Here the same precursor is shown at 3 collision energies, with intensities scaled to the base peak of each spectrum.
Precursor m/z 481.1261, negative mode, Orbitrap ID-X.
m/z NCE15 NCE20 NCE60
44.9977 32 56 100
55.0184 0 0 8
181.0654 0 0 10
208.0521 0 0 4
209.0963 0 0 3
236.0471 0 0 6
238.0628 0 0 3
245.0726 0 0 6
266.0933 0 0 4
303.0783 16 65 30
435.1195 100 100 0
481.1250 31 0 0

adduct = [M+HCOO]-
fragments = 435.1195 C22H24ClO7-, 303.0783 C17H16ClO3-
formula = C22H25ClO7
smiles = CCOc1ccc(Cc2cc(C34OCC(CO)(O3)C(O)C(O)C4O)ccc2Cl)cc1
name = Ertugliflozin
